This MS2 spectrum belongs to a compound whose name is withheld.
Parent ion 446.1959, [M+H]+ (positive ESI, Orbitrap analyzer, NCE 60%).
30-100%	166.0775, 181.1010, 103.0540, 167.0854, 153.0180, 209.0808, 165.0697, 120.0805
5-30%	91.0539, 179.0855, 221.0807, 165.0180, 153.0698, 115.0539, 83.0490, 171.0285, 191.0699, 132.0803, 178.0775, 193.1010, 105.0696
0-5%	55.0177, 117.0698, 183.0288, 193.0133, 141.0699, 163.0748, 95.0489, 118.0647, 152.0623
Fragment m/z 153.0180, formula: C7H5O4+. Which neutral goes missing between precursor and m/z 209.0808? C16H15NO. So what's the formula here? C27H27NO5. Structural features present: amide, ketone, phenol, benzene ring. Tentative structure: CC1(C)CC(=O)c2c(O)cc(OCC(=O)NCC(c3ccccc3)c3ccccc3)cc2O1.
